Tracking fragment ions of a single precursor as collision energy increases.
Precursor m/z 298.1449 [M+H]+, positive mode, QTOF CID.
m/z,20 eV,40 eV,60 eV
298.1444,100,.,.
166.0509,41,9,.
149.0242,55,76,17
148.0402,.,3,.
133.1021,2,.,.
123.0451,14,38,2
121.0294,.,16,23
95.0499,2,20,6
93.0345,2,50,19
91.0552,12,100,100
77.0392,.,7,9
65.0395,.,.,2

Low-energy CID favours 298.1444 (C18H20NO3+), whereas high-energy CID favours 91.0552 (C7H7+).
Question: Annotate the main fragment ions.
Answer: 166.0509 C8H8NO3+; 149.0242 C8H5O3+; 123.0451 C7H7O2+; 121.0294 C7H5O2+; 95.0499 C6H7O+; 93.0345 C6H5O+; 91.0552 C7H7+
Question: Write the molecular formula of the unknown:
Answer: C18H19NO3
Question: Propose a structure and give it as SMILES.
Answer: CC(CCc1ccccc1)NC(=O)c1ccc2c(c1)OCO2
